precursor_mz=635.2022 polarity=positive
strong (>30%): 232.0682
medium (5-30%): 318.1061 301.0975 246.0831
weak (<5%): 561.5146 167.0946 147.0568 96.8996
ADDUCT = [2M+H]+
NEUTRAL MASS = 317.0976
FORMULA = C16H13F2N3O2
FRAGMENTS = 246.0831 C13H10F2N3+; 232.0682 C12H8F2N3+
SMILES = CC1CN(C(=O)c2ncc(F)cc2F)c2ccccc2NC1=O
INSTRUMENT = Bruker timsTOF Pro 2
COLLISION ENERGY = 60 eV
CCS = 227.5
